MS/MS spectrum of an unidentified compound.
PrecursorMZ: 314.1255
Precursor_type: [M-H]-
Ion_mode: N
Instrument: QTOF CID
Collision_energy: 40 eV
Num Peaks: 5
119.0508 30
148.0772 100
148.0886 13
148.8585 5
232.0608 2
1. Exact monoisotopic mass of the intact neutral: 315.1331
2. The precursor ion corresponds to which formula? C15H16N5O3-
3. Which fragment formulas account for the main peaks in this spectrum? 148.0772 C9H10NO-, 119.0508 C8H7O-
4. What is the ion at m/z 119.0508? C8H7O-
5. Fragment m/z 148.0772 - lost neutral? C6H6N4O2
6. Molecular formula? C15H17N5O3
7. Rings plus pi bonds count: 10
8. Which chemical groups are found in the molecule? amide, phenol, urea, benzene ring, pyrazole
9. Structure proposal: NC(=O)Cn1cc(NC(=O)N2CCc3ccc(O)cc3C2)cn1
10. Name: N-[1-(carbamoylmethyl)-1H-pyrazol-4-yl]-7-hydroxy-1,2,3,4-tetrahydroisoquinoline-2-carboxamide
